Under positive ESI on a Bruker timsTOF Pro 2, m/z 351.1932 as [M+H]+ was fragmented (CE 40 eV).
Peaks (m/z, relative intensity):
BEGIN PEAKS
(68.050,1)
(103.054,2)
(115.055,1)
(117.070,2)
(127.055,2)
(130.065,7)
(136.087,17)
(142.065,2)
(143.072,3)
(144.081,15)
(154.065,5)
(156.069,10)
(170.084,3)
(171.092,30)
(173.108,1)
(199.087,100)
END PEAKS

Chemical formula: C19H22N6O. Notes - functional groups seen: amide; benzene ring; pyrazole. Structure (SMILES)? Cc1nc2n(n1)CCCC2NC(=O)c1ccc(C)c(-c2cnn(C)c2)c1.
